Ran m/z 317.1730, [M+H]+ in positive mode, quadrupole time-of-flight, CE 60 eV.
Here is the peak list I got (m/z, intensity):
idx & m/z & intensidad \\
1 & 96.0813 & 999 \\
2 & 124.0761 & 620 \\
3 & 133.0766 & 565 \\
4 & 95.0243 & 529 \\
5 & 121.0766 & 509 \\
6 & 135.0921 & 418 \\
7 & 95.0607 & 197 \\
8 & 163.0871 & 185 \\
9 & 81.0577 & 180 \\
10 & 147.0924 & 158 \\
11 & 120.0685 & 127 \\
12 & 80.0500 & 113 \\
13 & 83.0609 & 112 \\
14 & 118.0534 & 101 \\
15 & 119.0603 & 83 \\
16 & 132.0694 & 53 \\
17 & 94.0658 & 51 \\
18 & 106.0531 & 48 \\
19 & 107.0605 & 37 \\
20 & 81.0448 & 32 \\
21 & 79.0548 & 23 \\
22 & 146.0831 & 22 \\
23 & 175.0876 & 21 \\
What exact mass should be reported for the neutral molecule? 316.1648. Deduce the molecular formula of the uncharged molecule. C15H20N6O2. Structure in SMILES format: CN1C(=O)CCC(CNC(=O)c2cnc[nH]2)C1c1nccn1C.
